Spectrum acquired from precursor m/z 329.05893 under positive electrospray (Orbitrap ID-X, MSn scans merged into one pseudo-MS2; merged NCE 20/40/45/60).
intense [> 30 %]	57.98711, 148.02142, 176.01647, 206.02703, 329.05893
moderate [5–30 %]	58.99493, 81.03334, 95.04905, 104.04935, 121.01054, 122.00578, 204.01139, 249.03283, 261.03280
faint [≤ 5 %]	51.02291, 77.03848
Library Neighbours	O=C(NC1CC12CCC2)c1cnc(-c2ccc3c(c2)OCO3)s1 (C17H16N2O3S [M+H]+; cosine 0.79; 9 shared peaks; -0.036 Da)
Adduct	[M+H]+
Formula	C16H12N2O4S
Fragments	261.03280 C12H9N2O3S+; 249.03283 C11H9N2O3S+; 206.02703 C10H8NO2S+; 204.01139 C10H6NO2S+; 176.01647 C9H6NOS+; 148.02142 C8H6NS+; 95.04905 C6H7O+; 81.03334 C5H5O+
Rdbe	12
Smiles	O=C(NCc1ccoc1)c1cnc(-c2ccc3c(c2)OCO3)s1
